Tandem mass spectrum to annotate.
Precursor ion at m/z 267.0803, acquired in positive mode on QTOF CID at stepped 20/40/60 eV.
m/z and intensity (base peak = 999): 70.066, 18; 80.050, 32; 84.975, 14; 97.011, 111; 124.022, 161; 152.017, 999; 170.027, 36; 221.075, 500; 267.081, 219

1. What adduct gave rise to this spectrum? [M+H]+
2. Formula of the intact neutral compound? C12H14N2O3S
3. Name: (2R)-1-(2-cyclopropyl-1,3-thiazole-4-carbonyl)pyrrolidine-2-carboxylic acid
4. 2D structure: O=C(O)C1CCCN1C(=O)c1csc(C2CC2)n1
